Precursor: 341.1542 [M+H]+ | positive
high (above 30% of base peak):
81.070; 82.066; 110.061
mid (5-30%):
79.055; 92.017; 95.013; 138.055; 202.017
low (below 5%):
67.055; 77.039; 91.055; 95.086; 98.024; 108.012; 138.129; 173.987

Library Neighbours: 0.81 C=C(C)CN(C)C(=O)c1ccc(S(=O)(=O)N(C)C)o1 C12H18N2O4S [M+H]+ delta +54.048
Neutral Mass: 340.1457
Formula: C16H24N2O4S
Smiles: CC1CC2CCCCC2N1C(=O)c1ccc(S(=O)(=O)N(C)C)o1
Instrument: Bruker timsTOF Pro 2
Collision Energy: 60 eV
Ccs: 179.3
